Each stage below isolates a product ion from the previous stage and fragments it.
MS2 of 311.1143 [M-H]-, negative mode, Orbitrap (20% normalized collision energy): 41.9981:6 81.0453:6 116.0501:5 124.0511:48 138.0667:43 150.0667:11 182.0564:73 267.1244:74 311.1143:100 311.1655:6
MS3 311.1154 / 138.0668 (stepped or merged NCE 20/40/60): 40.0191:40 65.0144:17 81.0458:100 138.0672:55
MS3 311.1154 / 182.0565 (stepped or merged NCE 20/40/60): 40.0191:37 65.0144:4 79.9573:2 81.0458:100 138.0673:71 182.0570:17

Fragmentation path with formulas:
C16H15N4O3-, minus C10H7NO2 gives C6H8N3O-
C16H15N4O3-, minus C9H7N gives C7H8N3O3-
Which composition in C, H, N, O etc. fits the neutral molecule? C16H16N4O3. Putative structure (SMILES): Cc1cc(C(=O)NC(Cc2c[nH]c3ccccc23)C(=O)O)n[nH]1.
